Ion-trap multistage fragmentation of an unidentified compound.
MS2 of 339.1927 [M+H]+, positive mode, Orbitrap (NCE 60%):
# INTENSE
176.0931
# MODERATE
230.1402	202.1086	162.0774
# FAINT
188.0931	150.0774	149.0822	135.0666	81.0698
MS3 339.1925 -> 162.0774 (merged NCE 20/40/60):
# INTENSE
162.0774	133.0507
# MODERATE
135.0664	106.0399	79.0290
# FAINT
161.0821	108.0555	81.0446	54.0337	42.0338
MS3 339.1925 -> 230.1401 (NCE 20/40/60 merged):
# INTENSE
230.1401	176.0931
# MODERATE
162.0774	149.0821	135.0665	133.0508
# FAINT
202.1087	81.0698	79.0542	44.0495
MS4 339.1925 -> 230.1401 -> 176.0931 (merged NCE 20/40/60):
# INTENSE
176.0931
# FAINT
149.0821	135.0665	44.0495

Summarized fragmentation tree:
C18H23N6O+ -(C11H15NO)-> C7H8N5+
C18H23N6O+ -(C6H7NO)-> C12H16N5+ -(C4H6)-> C8H10N5+
What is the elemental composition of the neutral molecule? C18H22N6O
Structure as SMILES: Cc1cccc(OCC2CCCN(c3ncnc4c3ncn4C)C2)n1
